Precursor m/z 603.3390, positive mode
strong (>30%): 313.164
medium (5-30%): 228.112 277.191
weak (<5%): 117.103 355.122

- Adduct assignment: [2M+Na]+
- So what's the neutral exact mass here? 290.1743
- Elemental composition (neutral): C15H22N4O2
- Best-matching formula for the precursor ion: C30H44N8NaO4+
- Which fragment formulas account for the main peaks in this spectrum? 313.164 C15H22N4NaO2+, 228.112 C11H15N3NaO+
- Annotation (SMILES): C=CCNC(=O)C1(NC(=O)c2cc(C)n[nH]2)CCCCC1
- Which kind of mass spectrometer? Bruker timsTOF Pro 2
- Energy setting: stepped 20/40/60 eV
- Collision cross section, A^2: 250.1
